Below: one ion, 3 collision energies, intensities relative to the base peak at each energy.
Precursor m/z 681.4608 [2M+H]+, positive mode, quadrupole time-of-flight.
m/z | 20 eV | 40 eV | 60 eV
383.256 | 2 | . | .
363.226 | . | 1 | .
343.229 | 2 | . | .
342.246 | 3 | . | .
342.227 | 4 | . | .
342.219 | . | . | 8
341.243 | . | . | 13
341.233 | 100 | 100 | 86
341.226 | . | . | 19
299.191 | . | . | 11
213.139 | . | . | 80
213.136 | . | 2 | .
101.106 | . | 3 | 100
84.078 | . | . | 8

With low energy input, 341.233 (C20H29N4O+) is the prominent product ion; with high energy input, 101.106 (C5H13N2+) is.
Formula	C20H28N4O
Smiles	CN1CCN(C(=O)Cc2ccc(NC3CCCC(C#N)C3)cc2)CC1
